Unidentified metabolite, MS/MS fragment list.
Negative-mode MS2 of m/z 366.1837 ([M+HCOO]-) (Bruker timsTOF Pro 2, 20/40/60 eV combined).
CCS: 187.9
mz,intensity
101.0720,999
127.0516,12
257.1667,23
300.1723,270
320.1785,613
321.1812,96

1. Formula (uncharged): C17H24FN3O2
2. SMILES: CCNC(=O)CNC(=O)NC(c1ccccc1F)C1CCCC1
